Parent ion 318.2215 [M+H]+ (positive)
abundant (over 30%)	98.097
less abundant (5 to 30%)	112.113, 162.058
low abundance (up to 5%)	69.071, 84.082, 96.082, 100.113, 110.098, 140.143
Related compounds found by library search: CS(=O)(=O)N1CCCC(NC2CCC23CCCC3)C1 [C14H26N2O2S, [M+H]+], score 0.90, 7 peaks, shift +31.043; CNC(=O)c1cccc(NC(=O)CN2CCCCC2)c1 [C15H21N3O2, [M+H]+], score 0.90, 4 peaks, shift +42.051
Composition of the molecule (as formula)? C15H31N3O2S
Can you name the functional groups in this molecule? secondary amine; tertiary amine; sulfonamide; piperidine
Tentative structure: CC1CCCCN1CCCNS(=O)(=O)CC1CCNCC1
Instrument: Bruker timsTOF Pro 2
CE: 60 eV
Collision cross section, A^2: 177.8
